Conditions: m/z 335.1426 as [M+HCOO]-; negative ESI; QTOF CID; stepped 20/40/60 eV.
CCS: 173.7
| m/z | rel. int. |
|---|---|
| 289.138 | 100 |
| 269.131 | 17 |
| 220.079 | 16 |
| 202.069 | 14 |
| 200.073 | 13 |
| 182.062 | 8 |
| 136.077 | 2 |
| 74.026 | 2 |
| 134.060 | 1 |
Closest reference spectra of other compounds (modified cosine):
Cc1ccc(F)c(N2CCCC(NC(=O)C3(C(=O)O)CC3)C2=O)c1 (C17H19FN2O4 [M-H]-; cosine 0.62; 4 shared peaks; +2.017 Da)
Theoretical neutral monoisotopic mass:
290.1442
Suggest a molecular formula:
C13H20F2N2O3
Inferred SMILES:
O=C(NCC(=O)N1CCOCC1)C1CCC(F)(F)CC1
Proposed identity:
4,4-difluoro-N-[2-(morpholin-4-yl)-2-oxoethyl]cyclohexane-1-carboxamide
